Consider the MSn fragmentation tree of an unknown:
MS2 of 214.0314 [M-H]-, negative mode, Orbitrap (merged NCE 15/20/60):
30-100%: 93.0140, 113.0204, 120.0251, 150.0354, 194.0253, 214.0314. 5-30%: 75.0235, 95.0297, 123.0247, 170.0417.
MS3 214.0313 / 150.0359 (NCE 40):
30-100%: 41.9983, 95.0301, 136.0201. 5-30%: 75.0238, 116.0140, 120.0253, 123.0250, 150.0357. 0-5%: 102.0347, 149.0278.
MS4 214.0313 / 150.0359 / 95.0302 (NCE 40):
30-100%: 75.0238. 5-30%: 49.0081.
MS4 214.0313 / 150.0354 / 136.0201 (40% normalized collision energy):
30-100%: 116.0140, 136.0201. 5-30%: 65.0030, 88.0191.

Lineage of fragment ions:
C9H6F2NO3-, minus CHFO2 gives C8H5FNO-, minus C2HNO gives C6H4F-
C9H6F2NO3-, minus CHFO2 gives C8H5FNO-, minus CH2 gives C7H3FNO-
{"formula": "C9H7F2NO3", "name": "2-[(2,4-difluorophenyl)formamido]acetic acid", "smiles": "O=C(O)CNC(=O)c1ccc(F)cc1F"}
